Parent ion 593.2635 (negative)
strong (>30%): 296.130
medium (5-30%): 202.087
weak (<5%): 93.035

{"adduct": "[2M-H]-", "formula": "C18H19NO3", "fragments": "296.130 C18H18NO3-, 202.087 C12H12NO2-, 93.035 C6H5O-", "smiles": "Cc1ccc(C(=O)N2CCC(Oc3ccccc3)C2)cc1O", "instrument": "Bruker timsTOF Pro 2", "collision_energy": "20/40/60 eV combined", "ccs": "226.6"}
